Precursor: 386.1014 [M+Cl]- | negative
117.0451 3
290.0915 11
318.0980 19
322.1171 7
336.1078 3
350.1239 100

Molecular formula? C18H17N5O3. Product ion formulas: 350.1239 C18H16N5O3-, 336.1078 C17H14N5O3-, 318.0980 C17H12N5O2-. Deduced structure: COC(=O)C(Cc1ccccc1)NC(=O)c1cccc(-n2cnnn2)c1. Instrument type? Orbitrap ID-X. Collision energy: 20% (normalized).
